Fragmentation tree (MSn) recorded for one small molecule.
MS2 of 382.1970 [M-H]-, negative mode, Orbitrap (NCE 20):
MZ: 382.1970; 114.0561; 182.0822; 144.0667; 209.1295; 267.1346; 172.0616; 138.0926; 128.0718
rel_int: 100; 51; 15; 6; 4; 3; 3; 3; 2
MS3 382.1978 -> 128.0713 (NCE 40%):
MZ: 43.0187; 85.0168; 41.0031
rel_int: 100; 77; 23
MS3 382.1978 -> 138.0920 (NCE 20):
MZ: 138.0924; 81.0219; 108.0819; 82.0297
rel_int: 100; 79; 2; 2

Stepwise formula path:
C18H28N3O6- -(C12H18N2O4)-> C6H10NO2-
C18H28N3O6- -(C10H16N2O5)-> C8H12NO-
Suggest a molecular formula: C18H29N3O6
Identify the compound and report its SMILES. N(CCC)C(=O)C1OC1C(=O)NC(C(=O)N1CCCC1C(=O)O)C(C)CC
